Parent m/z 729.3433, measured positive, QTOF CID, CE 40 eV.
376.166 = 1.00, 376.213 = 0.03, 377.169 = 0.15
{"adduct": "[2M+Na]+", "neutral_mass": "353.1773", "formula": "C17H27N3O3S", "rdbe": "6"}
